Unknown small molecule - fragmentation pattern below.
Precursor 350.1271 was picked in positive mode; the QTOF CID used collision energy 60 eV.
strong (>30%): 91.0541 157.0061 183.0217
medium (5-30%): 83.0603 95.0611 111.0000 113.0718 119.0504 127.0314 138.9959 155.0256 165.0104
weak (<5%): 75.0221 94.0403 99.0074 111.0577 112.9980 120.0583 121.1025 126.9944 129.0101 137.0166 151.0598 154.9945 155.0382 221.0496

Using [M+H]+, the arithmetic 350.1271 - 1.0073 gives 349.1198 Da for M.
Within 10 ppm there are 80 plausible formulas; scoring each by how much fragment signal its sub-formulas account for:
C17H20ClN3O3 +1.4 ppm, 91%
C16H20N3O4P +2.0 ppm, 93%
C15H19N5O3S -3.0 ppm, 91%
C15H16FN5O4 +3.4 ppm, 92%
NOTE: C17H20ClN3O3 and C16H20N3O4P tie on coverage -> reporting C17H20ClN3O3 (+1.4 ppm, RDBE 9)
Can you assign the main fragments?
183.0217 C9H8ClO2+, loss of C8H13N3O
165.0104 C9H6ClO+, loss of C8H15N3O2
157.0061 C7H6ClO2+, loss of C10H15N3O
155.0256 C8H8ClO+, loss of C9H13N3O2
91.0541 C7H7+, loss of C10H14ClN3O3; benzyl/tropylium
Candidate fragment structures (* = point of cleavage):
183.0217 *Cc1cc(Cl)c2c(c1)OCCO2
The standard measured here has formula C17H20ClN3O3 and structure c1(Cl)cc(CNC2CCOC2c2ccnn2C)cc2c1OCCO2.
